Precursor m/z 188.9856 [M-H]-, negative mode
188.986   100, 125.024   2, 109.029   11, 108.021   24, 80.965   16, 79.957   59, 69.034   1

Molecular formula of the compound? C6H6O5S. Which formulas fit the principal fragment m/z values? 109.029 C6H5O2-; 108.021 C6H4O2-; 80.965 HO3S-; 79.957 O3S-. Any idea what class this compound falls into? Benzenoids > Benzene and substituted derivatives > Benzenesulfonic acids and derivatives. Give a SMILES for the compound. O=S(=O)(O)c1cc(O)ccc1O. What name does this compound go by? 2,5-Dihydroxybenzenesulfonic Acid. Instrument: Orbitrap ID-X, MSn scans merged into one pseudo-MS2. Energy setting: stepped or merged NCE 20/40/45/60.
